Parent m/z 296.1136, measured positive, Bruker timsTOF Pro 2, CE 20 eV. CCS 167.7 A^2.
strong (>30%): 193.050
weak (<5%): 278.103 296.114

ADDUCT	[M+H]+
CANDIDATE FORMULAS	C15H21NOS2 (-0.4 ppm), C14H17NO6 (+2.5 ppm), C12H22FNO2S2 (-4.3 ppm), C14H18ClN3O2 (-8.2 ppm), C11H21NO6S (-8.9 ppm); 28 CHNOPSFCl formulas within 10 ppm
FORMULA	C14H17NO6
FRAGMENTS	278.103 C14H16NO5+; 193.050 C10H9O4+
SMILES	COc1cc(C(=O)NCC(C)C(=O)O)cc2c1OCCO2
